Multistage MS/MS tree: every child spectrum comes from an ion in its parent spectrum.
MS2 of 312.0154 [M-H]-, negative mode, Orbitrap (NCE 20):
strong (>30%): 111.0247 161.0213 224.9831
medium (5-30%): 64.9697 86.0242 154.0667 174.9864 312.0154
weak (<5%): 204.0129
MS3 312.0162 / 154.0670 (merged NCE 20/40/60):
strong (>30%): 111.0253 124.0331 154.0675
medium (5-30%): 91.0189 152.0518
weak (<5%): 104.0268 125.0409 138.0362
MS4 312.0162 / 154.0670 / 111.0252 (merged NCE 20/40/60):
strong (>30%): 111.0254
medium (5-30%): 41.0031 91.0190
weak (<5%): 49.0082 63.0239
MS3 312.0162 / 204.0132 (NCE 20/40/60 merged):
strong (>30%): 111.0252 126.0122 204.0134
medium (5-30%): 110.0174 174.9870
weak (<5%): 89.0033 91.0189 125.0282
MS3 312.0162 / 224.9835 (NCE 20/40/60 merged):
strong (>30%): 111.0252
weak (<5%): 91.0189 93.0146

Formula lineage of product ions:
C10H9F3NO5S-, minus C3H2F2O2 gives C7H7FNO3S-
C10H9F3NO5S-, minus C3H5NO2 gives C7H4F3O3S-
Formula: C10H10F3NO5S
Name: 2-[N-methyl-2-(difluoromethoxy)-5-fluorobenzenesulfonamido]acetic acid
Smiles: CN(CC(=O)O)S(=O)(=O)c1cc(F)ccc1OC(F)F
